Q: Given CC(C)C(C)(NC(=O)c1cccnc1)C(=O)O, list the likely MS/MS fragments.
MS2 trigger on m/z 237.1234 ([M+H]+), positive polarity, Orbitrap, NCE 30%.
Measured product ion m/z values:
191.1176   100%
237.1233   22%
123.0550   14%
148.0628   5%
174.0911   3%
106.0284   2%
148.0756   2%
108.0441   2%
